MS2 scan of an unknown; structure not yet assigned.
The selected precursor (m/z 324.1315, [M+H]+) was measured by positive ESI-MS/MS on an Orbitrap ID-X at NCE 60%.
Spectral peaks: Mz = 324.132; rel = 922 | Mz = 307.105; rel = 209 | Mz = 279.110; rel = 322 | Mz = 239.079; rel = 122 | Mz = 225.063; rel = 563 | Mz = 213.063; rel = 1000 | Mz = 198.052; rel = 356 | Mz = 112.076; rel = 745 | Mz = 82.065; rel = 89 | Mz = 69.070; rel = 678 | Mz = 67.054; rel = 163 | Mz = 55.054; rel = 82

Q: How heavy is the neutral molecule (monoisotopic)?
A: 323.1245
Q: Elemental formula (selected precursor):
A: C16H17F3N3O+
Q: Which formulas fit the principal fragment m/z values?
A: 307.105 C16H14F3N2O+; 279.110 C15H14F3N2+; 225.063 C11H8F3N2+; 213.063 C10H8F3N2+; 198.052 C10H7F3N+; 112.076 C6H10NO+; 69.070 C5H9+; 67.054 C5H7+
Q: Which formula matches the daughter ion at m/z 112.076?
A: C6H10NO+
Q: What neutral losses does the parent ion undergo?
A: H3N (ammonia) to 307.105; CH3NO (formamide (or NH3 + CO)) to 279.110
Q: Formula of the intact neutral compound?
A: C16H16F3N3O
Q: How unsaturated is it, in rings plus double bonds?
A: 9
Q: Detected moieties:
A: amide; aniline nitrogen; benzene ring; pyridine; piperidine; trifluoromethyl
Q: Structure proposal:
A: NC(=O)C1CCN(c2ccnc3cc(C(F)(F)F)ccc23)CC1
